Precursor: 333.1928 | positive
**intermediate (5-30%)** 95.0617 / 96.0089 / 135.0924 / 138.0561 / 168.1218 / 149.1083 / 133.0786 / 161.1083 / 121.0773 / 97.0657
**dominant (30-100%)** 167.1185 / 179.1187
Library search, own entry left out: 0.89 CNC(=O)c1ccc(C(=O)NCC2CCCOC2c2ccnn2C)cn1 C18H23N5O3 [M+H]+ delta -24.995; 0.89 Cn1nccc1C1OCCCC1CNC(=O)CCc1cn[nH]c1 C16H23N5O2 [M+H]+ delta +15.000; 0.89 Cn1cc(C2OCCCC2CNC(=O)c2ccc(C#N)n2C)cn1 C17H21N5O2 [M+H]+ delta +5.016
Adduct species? [M+H]+
Candidate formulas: C14H25FN4O4 (-1.4 ppm), C17H24N4O3 (+2.1 ppm), C15H26F2N4S (+2.7 ppm); 24 CHNOPSFCl formulas within 10 ppm
What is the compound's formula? C17H24N4O3
Which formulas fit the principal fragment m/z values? 179.1187 C10H15N2O+, 167.1185 C9H15N2O+, 135.0924 C8H11N2+, 96.0089 C4H2NO2+, 95.0617 C5H7N2+
Degree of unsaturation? 8
Which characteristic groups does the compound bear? amide; pyrazole
What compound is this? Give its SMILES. CC(C)c1nocc1C(=O)NCC1CCCOC1c1ccnn1C
Instrument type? Bruker timsTOF Pro 2
CE: 40 eV
Collision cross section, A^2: 182.0
